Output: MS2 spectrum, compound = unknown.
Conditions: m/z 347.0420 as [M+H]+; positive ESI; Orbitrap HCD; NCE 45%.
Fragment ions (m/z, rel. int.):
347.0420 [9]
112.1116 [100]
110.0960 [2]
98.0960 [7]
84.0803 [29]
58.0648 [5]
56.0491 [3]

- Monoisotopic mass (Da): 346.0351
- Identify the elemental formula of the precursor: C13H20BrN2O2S+
- Which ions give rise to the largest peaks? 112.1116 C7H14N+, 98.0960 C6H12N+, 84.0803 C5H10N+
- Fragment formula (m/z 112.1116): C7H14N+
- Loss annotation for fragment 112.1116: C6H6BrNO2S
- Molecular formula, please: C13H19BrN2O2S
- Double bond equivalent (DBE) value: 5
- What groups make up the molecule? tertiary amine; sulfonamide; benzene ring; pyrrolidine; aryl bromide
- Which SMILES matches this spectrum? CCN1CCCC1CNS(=O)(=O)c1ccc(Br)cc1
